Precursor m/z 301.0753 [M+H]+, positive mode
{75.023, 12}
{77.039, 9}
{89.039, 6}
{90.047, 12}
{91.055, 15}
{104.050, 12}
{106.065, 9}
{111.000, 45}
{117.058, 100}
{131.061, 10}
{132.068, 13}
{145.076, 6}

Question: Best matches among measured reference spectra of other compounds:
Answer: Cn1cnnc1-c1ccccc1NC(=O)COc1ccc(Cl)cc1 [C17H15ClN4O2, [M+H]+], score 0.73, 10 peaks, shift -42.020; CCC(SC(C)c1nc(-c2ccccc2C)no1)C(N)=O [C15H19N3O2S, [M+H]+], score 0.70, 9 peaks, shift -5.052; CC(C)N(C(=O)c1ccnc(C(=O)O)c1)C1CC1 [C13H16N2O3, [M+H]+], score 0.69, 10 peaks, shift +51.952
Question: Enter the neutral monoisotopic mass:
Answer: 300.0666
Question: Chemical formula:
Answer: C16H13ClN2O2
Question: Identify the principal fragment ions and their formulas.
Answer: 132.068 C8H8N2+; 131.061 C8H7N2+; 117.058 C8H7N+; 111.000 C6H4Cl+; 104.050 C7H6N+; 91.055 C7H7+; 90.047 C7H6+; 75.023 C6H3+
Question: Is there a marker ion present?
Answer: 91.055 = benzyl/tropylium; 77.039 = phenyl
Question: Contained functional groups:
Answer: amide, nitrile, benzene ring, aryl chloride
Question: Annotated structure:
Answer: N#CCc1ccccc1NC(=O)COc1cccc(Cl)c1
Question: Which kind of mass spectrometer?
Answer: Bruker timsTOF Pro 2
Question: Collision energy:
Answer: 60 eV
Question: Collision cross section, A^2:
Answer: 172.6
